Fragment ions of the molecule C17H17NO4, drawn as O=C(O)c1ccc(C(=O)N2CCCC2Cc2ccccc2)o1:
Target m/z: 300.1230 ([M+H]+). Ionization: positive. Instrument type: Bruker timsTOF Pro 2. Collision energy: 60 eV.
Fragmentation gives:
abundant [30-100%] at m/z 91.055 [C7H7+], 95.014 [C5H3O2+], 139.003 [C6H3O4+].
less abundant [5-30%] at m/z 115.055 [C9H7+].
low abundance [0-5%] at m/z 105.071 [C8H9+], 117.070 [C9H9+], 128.063 [C10H8+], 129.070 [C10H9+], 130.078 [C10H10+].
